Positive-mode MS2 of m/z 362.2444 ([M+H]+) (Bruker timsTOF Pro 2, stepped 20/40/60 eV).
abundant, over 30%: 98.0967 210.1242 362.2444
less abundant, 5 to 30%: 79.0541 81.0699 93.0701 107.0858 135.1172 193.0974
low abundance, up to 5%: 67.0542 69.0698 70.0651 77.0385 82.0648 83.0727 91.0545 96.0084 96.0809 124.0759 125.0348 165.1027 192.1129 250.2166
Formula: C20H31N3O3
Smiles: CC1C(NC(=O)c2ccon2)CCCN1C(=O)CCCC1CCCCC1
